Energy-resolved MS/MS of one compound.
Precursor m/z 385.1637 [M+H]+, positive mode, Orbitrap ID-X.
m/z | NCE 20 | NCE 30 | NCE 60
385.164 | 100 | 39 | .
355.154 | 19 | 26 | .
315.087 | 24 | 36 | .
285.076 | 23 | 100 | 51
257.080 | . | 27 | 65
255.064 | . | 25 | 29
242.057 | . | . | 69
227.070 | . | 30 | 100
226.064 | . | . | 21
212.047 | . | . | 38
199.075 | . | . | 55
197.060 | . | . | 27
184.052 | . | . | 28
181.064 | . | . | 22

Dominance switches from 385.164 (C22H25O6+) to 227.070 (C14H11O3+) across the collision energy range.
fragments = 355.154 C21H23O5+, 315.087 C17H15O6+, 285.076 C16H13O5+, 257.080 C15H13O4+, 255.064 C15H11O4+, 242.057 C14H10O4+, 227.070 C14H11O3+, 199.075 C13H11O2+
formula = C22H24O6
smiles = COc1c2c(cc3c1-c1c(cc4c(c1OC)OCO4)CC(C)C(C)C3)OCO2
name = Schizandrin C
main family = Schisandraceae
